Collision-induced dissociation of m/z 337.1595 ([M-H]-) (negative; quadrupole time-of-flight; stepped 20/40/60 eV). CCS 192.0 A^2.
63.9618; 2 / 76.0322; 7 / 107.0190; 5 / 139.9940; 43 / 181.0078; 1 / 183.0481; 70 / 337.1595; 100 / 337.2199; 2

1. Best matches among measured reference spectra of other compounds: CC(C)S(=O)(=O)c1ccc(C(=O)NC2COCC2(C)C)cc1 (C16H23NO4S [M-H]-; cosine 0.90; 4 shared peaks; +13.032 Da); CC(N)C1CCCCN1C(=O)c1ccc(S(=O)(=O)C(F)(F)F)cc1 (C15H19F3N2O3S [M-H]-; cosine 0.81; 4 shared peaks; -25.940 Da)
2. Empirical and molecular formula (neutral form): C17H26N2O3S
3. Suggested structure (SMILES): c1cc(C(=O)NC2CCCN(CC)C2)ccc1S(=O)(=O)C(C)C
4. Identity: N-(1-ethylpiperidin-3-yl)-4-(propane-2-sulfonyl)benzamide
